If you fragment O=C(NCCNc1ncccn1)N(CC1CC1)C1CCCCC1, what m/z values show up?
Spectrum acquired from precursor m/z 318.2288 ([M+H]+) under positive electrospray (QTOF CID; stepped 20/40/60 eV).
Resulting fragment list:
major [>30%]: [165.0781 [C7H9N4O+], 154.1596 [C10H20N+]]
moderate [5-30%]: [122.0721 [C6H8N3+], 98.0607 [C5H8NO+], 180.1389 [C11H18NO+]]
minor [<5%]: [83.0864 [C6H11+], 318.2296 [C17H28N5O+], 95.0613 [C5H7N2+], 80.0503 [C5H6N+]]
CCS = 181.0
